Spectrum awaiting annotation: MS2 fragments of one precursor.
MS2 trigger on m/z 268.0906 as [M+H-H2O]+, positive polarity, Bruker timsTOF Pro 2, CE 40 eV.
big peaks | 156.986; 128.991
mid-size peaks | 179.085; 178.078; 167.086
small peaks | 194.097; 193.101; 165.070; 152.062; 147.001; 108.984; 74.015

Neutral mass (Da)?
285.0932
Give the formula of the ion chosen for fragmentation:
C14H16ClFNO+
Interpreted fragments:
156.986 C7H3ClFO+, 128.991 C6H3ClF+, 108.984 C6H2Cl+
m/z 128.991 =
C6H3ClF+
Which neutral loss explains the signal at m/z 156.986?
C7H13N
Elemental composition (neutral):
C14H17ClFNO2
How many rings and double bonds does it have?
6
Substructure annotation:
amide, alcohol, benzene ring, pyrrolidine, aryl fluoride, aryl chloride
Enter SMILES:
C1CCN(C(=O)c2ccc(F)c(Cl)c2)C1C(C)(C)O
